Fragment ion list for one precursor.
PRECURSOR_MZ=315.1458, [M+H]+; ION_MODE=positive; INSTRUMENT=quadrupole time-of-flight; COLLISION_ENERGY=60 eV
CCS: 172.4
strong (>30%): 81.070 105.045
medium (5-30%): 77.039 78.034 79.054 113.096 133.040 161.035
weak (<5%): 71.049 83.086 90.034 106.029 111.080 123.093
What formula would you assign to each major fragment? 133.040 C7H5N2O+; 113.096 C7H13O+; 105.045 C6H5N2+; 81.070 C6H9+; 79.054 C6H7+
Which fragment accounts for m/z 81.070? C6H9+
From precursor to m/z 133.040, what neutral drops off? C9H14N2O2
Top-ranked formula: C16H18N4O3
functional_groups: methoxy; benzene ring; imidazole
Molecular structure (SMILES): O(C)C1(c2noc(-c3cccc4[nH]c(=O)[nH]c34)n2)CCCCC1
